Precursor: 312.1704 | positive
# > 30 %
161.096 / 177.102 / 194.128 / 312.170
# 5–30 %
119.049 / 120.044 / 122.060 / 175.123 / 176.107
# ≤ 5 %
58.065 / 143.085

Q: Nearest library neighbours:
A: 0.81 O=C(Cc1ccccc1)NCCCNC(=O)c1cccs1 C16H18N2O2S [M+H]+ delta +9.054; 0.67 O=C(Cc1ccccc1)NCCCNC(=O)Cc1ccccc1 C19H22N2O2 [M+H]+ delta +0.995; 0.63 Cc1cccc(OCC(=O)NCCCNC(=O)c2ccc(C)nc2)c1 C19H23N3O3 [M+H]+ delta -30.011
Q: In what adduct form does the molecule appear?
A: [M+H]+
Q: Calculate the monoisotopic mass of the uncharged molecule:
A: 311.1634
Q: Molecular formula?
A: C18H21N3O2
Q: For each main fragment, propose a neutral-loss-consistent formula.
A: 194.128 C10H16N3O+, 177.102 C10H13N2O+, 161.096 C11H13O+
Q: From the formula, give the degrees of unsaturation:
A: 10
Q: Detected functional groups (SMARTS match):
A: amide, benzene ring, pyridine
Q: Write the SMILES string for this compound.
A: Cc1ccc(C(=O)NCCCNC(=O)Cc2ccccc2)cn1
Q: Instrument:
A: Orbitrap ID-X
Q: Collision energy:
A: 20% (normalized)
